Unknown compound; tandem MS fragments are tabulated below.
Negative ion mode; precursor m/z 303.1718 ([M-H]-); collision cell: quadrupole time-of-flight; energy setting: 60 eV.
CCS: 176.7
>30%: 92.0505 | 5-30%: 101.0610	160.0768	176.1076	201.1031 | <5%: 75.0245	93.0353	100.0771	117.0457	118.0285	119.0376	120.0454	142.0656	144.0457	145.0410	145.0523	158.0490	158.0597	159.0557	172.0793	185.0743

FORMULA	C17H24N2O3
SMILES	CC(C)(C)C(=O)Nc1ccccc1C(=O)NCC1CCOC1
